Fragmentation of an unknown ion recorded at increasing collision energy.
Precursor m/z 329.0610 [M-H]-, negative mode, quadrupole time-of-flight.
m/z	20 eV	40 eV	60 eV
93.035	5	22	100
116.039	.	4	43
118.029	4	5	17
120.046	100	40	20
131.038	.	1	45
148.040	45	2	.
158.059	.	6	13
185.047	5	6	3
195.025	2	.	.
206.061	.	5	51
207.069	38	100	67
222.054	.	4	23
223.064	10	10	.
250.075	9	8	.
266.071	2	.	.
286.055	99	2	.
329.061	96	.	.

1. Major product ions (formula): 116.039 C7H4N2-, 93.035 C6H5O-
2. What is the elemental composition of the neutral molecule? C16H14N2O4S
3. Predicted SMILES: CS(=O)(=O)c1ccc(-c2noc(Cc3cccc(O)c3)n2)cc1
